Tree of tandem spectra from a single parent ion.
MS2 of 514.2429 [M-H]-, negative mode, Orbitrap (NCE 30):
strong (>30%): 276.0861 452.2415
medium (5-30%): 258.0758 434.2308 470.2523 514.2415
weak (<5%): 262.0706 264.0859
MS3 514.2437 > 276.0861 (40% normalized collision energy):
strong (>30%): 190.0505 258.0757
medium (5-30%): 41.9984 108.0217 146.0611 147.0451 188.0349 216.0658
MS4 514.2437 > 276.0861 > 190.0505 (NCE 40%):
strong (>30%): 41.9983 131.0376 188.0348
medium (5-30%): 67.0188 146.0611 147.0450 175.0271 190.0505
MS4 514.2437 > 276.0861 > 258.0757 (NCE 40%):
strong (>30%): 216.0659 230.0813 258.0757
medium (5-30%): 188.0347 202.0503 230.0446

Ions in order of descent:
C28H36NO8- -(C14H22O3)-> C14H14NO5- -(C4H6O2)-> C10H8NO3-
C28H36NO8- -(C14H22O3)-> C14H14NO5- -(H2O)-> C14H12NO4-
1. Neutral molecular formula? C28H37NO8
2. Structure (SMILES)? CC(C)=CCCC(C)=CCCC1(C)Oc2c(c(O)cc3c2CN(C(CCC(=O)O)C(=O)O)C3=O)CC1O
